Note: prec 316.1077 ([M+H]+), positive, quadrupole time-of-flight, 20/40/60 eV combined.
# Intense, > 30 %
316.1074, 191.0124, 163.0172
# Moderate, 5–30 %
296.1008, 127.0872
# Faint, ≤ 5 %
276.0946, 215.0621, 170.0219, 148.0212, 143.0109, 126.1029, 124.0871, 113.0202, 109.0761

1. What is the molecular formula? C14H13F4N3O
2. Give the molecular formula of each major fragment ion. 296.1008 C14H13F3N3O+; 191.0124 C8H3F4O+; 126.1029 C6H12N3+
3. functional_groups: amide; benzene ring; pyrazole; trifluoromethyl; aryl fluoride
4. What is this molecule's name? 4-fluoro-2-(trifluoromethyl)-N-(1,3,4-trimethyl-1H-pyrazol-5-yl)benzamide
5. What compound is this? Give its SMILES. Cc1nn(C)c(NC(=O)c2ccc(F)cc2C(F)(F)F)c1C
